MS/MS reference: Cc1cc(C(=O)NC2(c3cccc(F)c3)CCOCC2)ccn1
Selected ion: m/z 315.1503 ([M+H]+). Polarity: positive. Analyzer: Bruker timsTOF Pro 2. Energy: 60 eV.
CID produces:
**HIGH (above 30% of base peak)** 94.0655 [C6H8N+], 109.0762 [C6H9N2+], 137.0712 [C7H9N2O+]
**MID (5-30%)** 78.0343 [C5H4N+], 92.0499 [C6H6N+], 93.0576 [C6H7N+], 109.0451 [C7H6F+], 110.0604 [C6H8NO+]
**LOW (below 5%)** 108.0679 [C6H8N2+], 119.0609 [C7H7N2+], 120.0445 [C7H6NO+]
Collision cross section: 182.7
